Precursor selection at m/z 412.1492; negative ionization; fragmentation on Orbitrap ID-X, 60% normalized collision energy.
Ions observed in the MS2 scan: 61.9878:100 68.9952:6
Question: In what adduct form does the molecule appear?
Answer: [M+Cl]-
Question: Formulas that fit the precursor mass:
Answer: C11H23F4N7O3 (-0.1 ppm), C16H26ClF2N5O (+1.1 ppm), C21H25F2NO3 (-1.2 ppm), C17H32NO4PS (+2.2 ppm), C15H30ClF2NO5 (+4.6 ppm); 33 CHNOPSFCl formulas within 5 ppm
Question: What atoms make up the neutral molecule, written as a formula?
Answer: C21H25F2NO3
Question: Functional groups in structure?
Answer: amide; alcohol; benzene ring; aryl fluoride
Question: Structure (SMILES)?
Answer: CC(C)Oc1ccc(C(O)CNC(=O)CC(C)c2ccc(F)cc2F)cc1
